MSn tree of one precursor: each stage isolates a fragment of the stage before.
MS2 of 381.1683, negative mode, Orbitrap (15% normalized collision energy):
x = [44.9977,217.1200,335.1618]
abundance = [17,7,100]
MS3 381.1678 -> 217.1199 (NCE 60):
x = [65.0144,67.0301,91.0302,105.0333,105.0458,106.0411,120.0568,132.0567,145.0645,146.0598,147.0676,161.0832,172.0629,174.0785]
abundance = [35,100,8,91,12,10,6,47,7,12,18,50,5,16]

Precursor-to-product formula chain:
C19H21N6O3- -(C9H8O3)-> C10H13N6-
Q: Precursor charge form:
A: [M+HCOO]-
Q: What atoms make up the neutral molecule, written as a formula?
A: C18H20N6O
Q: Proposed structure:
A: Cc1nc(NCCNC(=O)Cc2ccccc2)cc(-n2cccn2)n1
